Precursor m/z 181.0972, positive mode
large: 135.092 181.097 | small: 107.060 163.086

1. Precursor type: [M+H]+
2. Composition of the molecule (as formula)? C9H12N2O2
3. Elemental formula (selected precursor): C9H13N2O2+
4. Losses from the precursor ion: CH2O2 (formic acid (or H2O + CO)) to 135.092
5. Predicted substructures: carboxylic acid, pyrazole
6. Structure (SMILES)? CC(C(=O)O)n1ccc(C2CC2)n1
7. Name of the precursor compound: 2-(3-cyclopropyl-1H-pyrazol-1-yl)propanoic acid
8. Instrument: Orbitrap ID-X
9. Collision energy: 20% (normalized)
